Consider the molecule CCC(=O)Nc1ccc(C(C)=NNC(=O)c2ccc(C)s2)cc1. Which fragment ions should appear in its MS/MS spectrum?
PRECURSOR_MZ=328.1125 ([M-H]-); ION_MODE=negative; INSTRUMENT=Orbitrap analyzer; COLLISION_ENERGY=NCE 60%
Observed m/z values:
41.9980 ... 100 CNO-
92.0499 ... 27 C6H6N-
97.0111 ... 99 C5H5S-
131.0606 ... 36 C8H7N2-
148.0758 ... 42 C9H10NO-
173.0709 ... 23 C10H9N2O-
187.0871 ... 16 C11H11N2O-
189.1023 ... 19 C11H13N2O-
